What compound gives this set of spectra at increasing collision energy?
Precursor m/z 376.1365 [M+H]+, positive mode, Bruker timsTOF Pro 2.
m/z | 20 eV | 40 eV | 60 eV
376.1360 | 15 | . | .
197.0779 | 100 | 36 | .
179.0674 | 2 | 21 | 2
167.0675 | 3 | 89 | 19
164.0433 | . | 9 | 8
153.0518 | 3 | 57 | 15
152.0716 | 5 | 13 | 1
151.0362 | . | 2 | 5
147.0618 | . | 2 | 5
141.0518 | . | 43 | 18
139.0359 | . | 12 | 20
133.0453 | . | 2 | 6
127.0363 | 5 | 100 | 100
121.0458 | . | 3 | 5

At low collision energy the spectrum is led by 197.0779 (C11H11F2O+); at high energy, 127.0363 (C7H5F2+) takes over.
Question: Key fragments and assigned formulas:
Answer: 197.0779 C11H11F2O+, 179.0674 C11H9F2+, 167.0675 C10H9F2+, 153.0518 C9H7F2+, 141.0518 C8H7F2+, 139.0359 C8H5F2+, 127.0363 C7H5F2+
Question: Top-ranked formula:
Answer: C20H19F2NO4
Question: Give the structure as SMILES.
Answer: O=C(Nc1cccc2c1OCCO2)C1(c2ccc(F)cc2F)CCOCC1
